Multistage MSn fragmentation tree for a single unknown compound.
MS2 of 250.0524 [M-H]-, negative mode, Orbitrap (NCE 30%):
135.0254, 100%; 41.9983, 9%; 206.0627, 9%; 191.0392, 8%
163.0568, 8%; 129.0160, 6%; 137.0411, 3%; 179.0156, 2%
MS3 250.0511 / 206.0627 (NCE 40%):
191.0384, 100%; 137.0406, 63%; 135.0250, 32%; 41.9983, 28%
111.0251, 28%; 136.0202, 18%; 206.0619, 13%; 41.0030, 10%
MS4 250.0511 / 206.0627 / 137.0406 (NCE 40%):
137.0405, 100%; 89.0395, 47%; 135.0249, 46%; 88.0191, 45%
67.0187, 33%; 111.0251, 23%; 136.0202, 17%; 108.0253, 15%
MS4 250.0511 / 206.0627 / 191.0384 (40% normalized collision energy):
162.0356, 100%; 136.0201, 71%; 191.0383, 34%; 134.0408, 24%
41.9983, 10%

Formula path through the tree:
C12H9FNO4-, minus CO2 gives C11H9FNO2-, minus C3H3NO gives C8H6FO-
C12H9FNO4-, minus CO2 gives C11H9FNO2-, minus CH3 gives C10H6FNO2-
What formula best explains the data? C12H10FNO4
Which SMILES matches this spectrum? CC(NC(=O)c1cc2cc(F)ccc2o1)C(=O)O
